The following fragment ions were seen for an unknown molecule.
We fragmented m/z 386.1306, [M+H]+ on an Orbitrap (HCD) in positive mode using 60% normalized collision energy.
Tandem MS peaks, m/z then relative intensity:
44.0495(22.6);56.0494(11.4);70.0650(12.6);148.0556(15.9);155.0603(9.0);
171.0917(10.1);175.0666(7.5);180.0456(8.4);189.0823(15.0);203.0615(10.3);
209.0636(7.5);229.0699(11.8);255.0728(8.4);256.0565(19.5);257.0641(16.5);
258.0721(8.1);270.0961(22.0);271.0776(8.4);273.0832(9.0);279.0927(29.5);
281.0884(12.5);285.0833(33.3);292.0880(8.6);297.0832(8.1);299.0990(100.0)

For [M+H]+ the neutral molecule weighs 386.1306 - 1.0073 = 385.1233.
Mass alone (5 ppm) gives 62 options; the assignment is C20H17F2N3O3, error -1.2 ppm, RDBE 13.
Sub-formulas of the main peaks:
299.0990 C17H13F2N2O+, loss of C3H5NO2
285.0833 C16H11F2N2O+, loss of C4H7NO2
279.0927 C17H12FN2O+, loss of C3H6FNO2
270.0961 C16H12F2N2+, loss of C4H6NO3
44.0495 C2H6N+, loss of C18H12F2N2O3
So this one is Sarafloxacin, C20H17F2N3O3, with SMILES O=C(O)c1cn(-c2ccc(F)cc2)c2cc(N3CCNCC3)c(F)cc2c1=O.
